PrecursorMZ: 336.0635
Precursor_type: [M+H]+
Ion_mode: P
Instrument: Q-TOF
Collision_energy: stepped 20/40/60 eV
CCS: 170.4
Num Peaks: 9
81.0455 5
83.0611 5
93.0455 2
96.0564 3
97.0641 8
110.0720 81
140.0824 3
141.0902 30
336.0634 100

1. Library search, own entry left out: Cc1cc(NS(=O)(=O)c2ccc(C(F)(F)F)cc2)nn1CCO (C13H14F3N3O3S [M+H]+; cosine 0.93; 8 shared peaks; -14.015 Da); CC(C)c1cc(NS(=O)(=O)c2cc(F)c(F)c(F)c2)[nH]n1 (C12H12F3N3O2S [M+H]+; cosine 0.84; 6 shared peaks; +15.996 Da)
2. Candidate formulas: C15H6FN7O2 (-1.4 ppm), C14H10FN3O6 (+2.6 ppm), C12H12F3N3O3S (+3.2 ppm), C16H15FNO2PS (+5.1 ppm), C9H16F3N3O3S2 (-6.8 ppm); 95 CHNOPSFCl formulas within 10 ppm
3. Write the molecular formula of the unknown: C12H12F3N3O3S
4. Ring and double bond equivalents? 7
5. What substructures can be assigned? alcohol, sulfonamide, benzene ring, pyrazole, aryl fluoride
6. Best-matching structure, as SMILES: Cc1cc(NS(=O)(=O)c2cc(F)c(F)c(F)c2)nn1CCO
